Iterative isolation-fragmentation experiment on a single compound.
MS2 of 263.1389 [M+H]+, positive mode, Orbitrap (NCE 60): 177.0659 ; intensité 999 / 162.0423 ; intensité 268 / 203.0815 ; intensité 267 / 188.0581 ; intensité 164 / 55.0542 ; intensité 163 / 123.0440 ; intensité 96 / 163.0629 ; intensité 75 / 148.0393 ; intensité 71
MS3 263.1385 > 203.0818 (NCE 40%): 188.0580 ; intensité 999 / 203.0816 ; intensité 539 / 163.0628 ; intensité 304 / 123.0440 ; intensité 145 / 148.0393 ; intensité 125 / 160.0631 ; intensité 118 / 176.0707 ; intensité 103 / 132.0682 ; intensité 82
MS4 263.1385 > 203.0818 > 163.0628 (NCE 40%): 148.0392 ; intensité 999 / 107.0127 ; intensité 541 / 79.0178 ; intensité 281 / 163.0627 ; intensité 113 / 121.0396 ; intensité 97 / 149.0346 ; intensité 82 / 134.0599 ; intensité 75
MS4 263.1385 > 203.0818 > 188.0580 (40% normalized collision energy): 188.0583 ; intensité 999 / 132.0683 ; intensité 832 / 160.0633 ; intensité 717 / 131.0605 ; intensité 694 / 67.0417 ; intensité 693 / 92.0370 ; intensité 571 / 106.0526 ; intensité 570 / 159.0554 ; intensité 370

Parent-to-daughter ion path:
C14H19N2O3+ -(C3H8O)-> C11H11N2O2+ -(C2H2N)-> C9H9NO2+
C14H19N2O3+ -(C3H8O)-> C11H11N2O2+ -(CH3)-> C10H8N2O2+
formula: C14H18N2O3
name: 5-methoxy-2-(4-methoxypiperidin-1-yl)-1,3-benzoxazole
smiles: COc1ccc2oc(N3CCC(OC)CC3)nc2c1
